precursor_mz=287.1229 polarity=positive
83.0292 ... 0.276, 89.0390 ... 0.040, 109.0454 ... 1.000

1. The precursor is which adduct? [M+H]+
2. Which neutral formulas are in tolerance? C14H23O2PS (0.0 ppm), C13H19FN2O2S (+1.7 ppm), C12H18N2O6 (-3.0 ppm), C10H18ClF3N4 (-5.5 ppm); 30 CHNOPSFCl formulas within 10 ppm
3. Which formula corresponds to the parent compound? C13H19FN2O2S
4. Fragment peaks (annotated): 109.0454 C7H6F+; 89.0390 C7H5+
5. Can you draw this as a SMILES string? CS(=O)(=O)NC1CCN(Cc2ccccc2F)CC1
6. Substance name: N-{1-[(2-fluorophenyl)methyl]piperidin-4-yl}methanesulfonamide
7. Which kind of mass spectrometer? Bruker timsTOF Pro 2
8. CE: 60 eV
9. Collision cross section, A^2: 161.0
